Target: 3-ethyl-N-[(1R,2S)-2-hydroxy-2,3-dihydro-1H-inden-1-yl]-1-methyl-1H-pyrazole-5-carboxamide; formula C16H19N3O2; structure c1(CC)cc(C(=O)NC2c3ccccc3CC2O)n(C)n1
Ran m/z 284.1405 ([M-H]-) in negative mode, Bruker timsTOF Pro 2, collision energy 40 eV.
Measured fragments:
mz_array = { 109.078,116.050,118.065,119.050,121.077,128.051,130.044,144.048,146.062,156.046,174.056,193.086,266.129 };
intensity_array = { 0.07,0.45,0.11,0.09,0.04,0.51,0.19,0.27,0.68,1.00,0.14,0.04,0.06 };
